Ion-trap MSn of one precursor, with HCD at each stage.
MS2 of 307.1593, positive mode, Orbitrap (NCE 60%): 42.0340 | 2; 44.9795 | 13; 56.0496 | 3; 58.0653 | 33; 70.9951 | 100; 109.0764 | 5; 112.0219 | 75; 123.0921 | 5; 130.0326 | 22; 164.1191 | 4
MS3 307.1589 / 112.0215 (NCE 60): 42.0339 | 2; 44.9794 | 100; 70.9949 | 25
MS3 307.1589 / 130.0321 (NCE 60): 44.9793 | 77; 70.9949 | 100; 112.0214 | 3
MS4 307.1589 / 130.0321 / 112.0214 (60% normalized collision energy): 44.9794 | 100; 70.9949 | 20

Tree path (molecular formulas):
C15H23N4OS+, minus C10H17N3O gives C5H6NS+
What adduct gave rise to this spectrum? [M+H]+. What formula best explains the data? C15H22N4OS. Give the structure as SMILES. Cc1nc(Cn2nc(C)c(C3COCCN3C)c2C)cs1.
